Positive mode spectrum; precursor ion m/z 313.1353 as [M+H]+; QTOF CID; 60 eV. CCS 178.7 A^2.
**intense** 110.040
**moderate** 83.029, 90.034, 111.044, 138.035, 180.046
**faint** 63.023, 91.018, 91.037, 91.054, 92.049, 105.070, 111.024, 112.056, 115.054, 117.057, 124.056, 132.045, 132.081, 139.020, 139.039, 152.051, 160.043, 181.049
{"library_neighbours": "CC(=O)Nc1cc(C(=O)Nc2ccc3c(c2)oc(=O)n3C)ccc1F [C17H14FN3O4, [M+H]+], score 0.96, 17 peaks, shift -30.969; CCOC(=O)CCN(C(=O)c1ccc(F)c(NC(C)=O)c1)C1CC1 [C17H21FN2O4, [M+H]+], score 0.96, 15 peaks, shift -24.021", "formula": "C18H17FN2O2", "fragments": "180.046 C9H7FNO2+; 152.051 C8H7FNO+; 138.035 C7H5FNO+; 110.040 C6H5FN+; 90.034 C6H4N+", "smiles": "CC(=O)Nc1cc(C(=O)Nc2ccc3c(c2)CCC3)ccc1F"}
